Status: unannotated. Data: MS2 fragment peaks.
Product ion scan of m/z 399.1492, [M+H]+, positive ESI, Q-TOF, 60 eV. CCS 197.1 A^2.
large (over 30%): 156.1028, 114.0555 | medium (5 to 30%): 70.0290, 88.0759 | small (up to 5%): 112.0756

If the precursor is [M+H]+, then M = 399.1492 - 1.0073 = 398.1419 Da.
Of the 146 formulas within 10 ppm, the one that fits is C20H22N4O3S (+1.7 ppm, RDBE 12).
Candidate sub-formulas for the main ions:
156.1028 C8H14NO2+, loss of C12H9N3OS
114.0555 C5H8NO2+, loss of C15H15N3OS
88.0759 C4H10NO+, loss of C16H13N3O2S
70.0290 C3H4NO+, loss of C17H19N3O2S
Pieces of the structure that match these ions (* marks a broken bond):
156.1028 *CCCC(=O)N1CCOCC1
114.0555 *C(=O)N1CCOCC1
88.0759 *N1CCOCC1
ID: c1(SCCCC(=O)N2CCOCC2)nnc(-c2ccco2)n1-c1ccccc1  FORMULA: C20H22N4O3S
